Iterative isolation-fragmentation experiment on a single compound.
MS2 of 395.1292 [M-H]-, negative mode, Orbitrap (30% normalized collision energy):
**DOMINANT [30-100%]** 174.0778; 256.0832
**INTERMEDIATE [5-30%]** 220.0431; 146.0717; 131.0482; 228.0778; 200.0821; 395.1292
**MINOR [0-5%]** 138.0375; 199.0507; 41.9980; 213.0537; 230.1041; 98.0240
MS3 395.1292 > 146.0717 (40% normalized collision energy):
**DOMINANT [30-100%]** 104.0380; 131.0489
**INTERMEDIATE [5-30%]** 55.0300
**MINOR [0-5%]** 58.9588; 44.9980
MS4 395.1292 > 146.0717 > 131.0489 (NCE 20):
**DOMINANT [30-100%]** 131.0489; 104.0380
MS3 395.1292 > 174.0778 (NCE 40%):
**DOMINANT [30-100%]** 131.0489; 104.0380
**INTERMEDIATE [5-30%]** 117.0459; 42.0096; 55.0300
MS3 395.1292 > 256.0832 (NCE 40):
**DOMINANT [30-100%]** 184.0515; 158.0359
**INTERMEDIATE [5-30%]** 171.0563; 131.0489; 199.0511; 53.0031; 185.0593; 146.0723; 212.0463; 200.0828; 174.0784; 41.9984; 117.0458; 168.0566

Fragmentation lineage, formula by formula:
C19H19N6O2S- -(C11H11NO2S)-> C8H8N5-
C19H19N6O2S- -(C7H9NS)-> C12H10N5O2-
{"formula": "C19H20N6O2S", "smiles": "C1Cc2sccc2CN1C(=O)CCC(=O)Nc1cccc(-c2nnnn2C)c1"}
